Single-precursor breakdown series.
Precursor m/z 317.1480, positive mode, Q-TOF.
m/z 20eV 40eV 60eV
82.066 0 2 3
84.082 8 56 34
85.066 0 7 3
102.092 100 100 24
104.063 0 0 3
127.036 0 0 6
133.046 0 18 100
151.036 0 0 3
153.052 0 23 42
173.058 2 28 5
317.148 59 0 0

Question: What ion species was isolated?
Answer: [M+H]+
Question: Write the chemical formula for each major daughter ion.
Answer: 173.058 C9H8F3+; 102.092 C5H12NO+; 84.082 C5H10N+
Question: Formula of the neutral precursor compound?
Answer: C15H19F3N2O2
Question: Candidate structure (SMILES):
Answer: c1cc(C(F)(F)F)ccc1C(C)NC(=O)N1CCCC1CO
Question: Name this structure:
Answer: (2S)-2-(hydroxymethyl)-N-[(1R)-1-[4-(trifluoromethyl)phenyl]ethyl]pyrrolidine-1-carboxamide
